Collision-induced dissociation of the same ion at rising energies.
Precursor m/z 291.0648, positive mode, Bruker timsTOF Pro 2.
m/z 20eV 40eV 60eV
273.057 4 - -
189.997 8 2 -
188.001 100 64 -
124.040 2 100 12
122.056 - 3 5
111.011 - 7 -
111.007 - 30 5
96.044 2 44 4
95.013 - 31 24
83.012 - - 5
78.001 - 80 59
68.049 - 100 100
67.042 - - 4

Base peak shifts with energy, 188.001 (C6H6NO4S+) first, then 68.049 (C4H6N+) at the top of the ramp.
adduct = [M+H]+
fragments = 188.001 C6H6NO4S+; 124.040 C6H6NO2+; 111.007 C5H3O3+; 96.044 C5H6NO+; 95.013 C5H3O2+; 78.001 CH4NOS+; 68.049 C4H6N+
formula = C10H14N2O6S
smiles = CNS(=O)(=O)c1ccc(C(=O)NCCCC(=O)O)o1
name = 4-{[5-(methylsulfamoyl)furan-2-yl]formamido}butanoic acid
